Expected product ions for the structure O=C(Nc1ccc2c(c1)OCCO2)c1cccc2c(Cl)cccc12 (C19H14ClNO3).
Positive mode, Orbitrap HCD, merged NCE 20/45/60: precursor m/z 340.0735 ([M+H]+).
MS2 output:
mz,intensity,formula
150.0544,18,C8H8NO2+
178.0495,4,C9H8NO3+
179.0254,17,
189.0096,100,C11H6ClO+
340.0731,86,C19H15ClNO3+
